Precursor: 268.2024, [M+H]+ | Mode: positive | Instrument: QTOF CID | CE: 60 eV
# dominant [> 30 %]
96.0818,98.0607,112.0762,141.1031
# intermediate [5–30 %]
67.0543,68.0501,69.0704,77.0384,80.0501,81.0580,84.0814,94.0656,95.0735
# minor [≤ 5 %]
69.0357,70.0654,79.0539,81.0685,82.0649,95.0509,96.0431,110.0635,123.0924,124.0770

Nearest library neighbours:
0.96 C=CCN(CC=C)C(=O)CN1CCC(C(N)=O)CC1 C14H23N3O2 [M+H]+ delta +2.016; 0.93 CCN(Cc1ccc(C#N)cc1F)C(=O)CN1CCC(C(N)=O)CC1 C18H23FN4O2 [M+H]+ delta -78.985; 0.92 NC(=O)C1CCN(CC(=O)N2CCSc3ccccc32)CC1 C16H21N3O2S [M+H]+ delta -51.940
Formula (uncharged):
C14H25N3O2
Top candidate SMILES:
C=C(C)CN(CC)C(=O)CN1CCC(C(N)=O)CC1
